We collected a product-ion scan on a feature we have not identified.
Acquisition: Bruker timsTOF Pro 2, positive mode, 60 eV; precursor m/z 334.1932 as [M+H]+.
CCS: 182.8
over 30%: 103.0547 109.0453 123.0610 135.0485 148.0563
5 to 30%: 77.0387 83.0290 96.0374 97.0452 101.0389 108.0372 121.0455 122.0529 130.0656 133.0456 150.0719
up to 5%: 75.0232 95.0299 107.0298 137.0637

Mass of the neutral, [M+H]+ basis: 334.1932 - 1.0073 = 333.1859 Da
Formula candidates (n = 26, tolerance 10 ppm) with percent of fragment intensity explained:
C11H24FN9S -0.1 ppm, 82%
C18H24FN3O2 +2.0 ppm, 100%
C11H21F2N9O +6.6 ppm, 82%
C13H22F3N7 -8.9 ppm, 82%
C16H23F4N3 +9.3 ppm, 82%
Top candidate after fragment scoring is C18H24FN3O2 at +2.0 ppm with RDBE 8.
Explained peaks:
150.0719 C9H9FN+, loss of C9H16N2O2
148.0563 C9H7FN+, loss of C9H18N2O2
135.0485 C8H6FN+, loss of C10H19N2O2
133.0456 C9H6F+, loss of C9H19N3O2
123.0610 C8H8F+, loss of C10H17N3O2
122.0529 C8H7F+, loss of C10H18N3O2
109.0453 C7H6F+, loss of C11H19N3O2; fluorobenzyl
103.0547 C8H7+, loss of C10H18FN3O2
77.0387 C6H5+, loss of C12H20FN3O2; phenyl
Portions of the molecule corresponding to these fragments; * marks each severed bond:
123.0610 *CC(*)c1cccc(F)c1
122.0529 *CC(*)c1cccc(F)c1
109.0453 *C(*)c1cccc(F)c1
77.0387 *c1cccc(*)c1
With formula C18H24FN3O2, the structure that explains the spectrum is CC(C)c1nc(CN2CC(c3cccc(F)c3)OCC2(C)C)no1.
